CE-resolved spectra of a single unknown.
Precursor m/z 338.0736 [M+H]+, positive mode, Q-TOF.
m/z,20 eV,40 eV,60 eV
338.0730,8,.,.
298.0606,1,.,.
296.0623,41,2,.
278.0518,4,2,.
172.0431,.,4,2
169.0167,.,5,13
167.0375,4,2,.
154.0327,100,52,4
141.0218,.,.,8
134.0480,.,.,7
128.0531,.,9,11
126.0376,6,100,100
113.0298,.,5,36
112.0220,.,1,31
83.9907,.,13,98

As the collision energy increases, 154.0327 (C7H8NOS+) gives way to 126.0376 (C6H8NS+) as the dominant ion.
Question: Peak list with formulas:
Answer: 296.0623 C13H15ClN3OS+; 169.0167 C7H6ClN2O+; 154.0327 C7H8NOS+; 128.0531 C6H10NS+; 126.0376 C6H8NS+; 113.0298 C5H7NS+; 112.0220 C5H6NS+; 83.9907 C3H2NS+
Question: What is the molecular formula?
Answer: C15H16ClN3O2S
Question: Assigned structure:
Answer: CC(=O)Nc1ccc(Cl)cc1NC(=O)c1cnc(C(C)C)s1
